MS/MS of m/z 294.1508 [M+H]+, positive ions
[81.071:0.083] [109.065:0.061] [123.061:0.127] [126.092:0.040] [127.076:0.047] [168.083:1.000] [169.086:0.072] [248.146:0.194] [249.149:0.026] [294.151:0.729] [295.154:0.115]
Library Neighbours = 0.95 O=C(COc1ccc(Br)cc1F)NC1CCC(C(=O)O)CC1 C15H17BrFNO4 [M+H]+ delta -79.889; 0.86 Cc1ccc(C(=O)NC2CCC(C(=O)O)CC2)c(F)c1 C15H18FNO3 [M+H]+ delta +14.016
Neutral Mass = 293.1427
Formula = C16H20FNO3
Neutral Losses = CH2O2 (formic acid (or H2O + CO)) to 248.146
Smiles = Cc1ccc(F)c(CC(=O)NC2CCC(C(=O)O)CC2)c1
Name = 4-[2-(2-fluoro-5-methylphenyl)acetamido]cyclohexane-1-carboxylic acid
Instrument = Bruker timsTOF Pro 2
Collision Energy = 20 eV
Ccs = 173.6
